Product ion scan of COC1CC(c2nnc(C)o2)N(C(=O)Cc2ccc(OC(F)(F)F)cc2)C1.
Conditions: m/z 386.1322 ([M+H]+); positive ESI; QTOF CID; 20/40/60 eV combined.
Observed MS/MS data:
68.051 11 C4H6N+
85.041 13 C3H5N2O+
100.077 100 C5H10NO+
109.046 4
175.037 36 C8H6F3O+
184.109 28
302.101 17 C14H15F3NO3+
386.133 79 C17H19F3N3O4+
